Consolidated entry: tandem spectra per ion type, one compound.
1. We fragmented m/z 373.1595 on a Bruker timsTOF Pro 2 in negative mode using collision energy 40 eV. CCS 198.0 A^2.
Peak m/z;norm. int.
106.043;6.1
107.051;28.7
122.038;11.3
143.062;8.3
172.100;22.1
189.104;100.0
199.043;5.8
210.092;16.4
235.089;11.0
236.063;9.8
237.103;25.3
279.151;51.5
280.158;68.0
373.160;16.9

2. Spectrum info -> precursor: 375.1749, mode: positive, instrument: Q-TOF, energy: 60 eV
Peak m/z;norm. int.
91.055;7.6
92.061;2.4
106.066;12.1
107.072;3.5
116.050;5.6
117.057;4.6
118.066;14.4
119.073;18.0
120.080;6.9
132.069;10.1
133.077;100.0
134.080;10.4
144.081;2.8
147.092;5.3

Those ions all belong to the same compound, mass 374.1668 from 373.1595 as [M-H]-, 374.1676 from 375.1749 as [M+H]+.
Neutral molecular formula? C20H26N2O3S
Fragment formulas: from the [M+H]+ precursor, 133.077 C8H9N2+; 132.069 C8H8N2+; 119.073 C8H9N+; 118.066 C8H8N+; 106.066 C7H8N+
What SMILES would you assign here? CCCN1Cc2cccc(NS(=O)(=O)c3ccc(OCC)c(C)c3)c2C1
